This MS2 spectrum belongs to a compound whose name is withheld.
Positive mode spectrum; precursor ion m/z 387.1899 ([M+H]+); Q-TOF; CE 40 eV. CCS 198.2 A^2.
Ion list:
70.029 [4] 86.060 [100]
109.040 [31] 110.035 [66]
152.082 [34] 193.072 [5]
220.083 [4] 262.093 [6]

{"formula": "C17H22N8O3", "smiles": "CC(C)n1ccc(NC(=O)N2CCOCC2c2noc(-c3cnn(C)c3)n2)n1"}
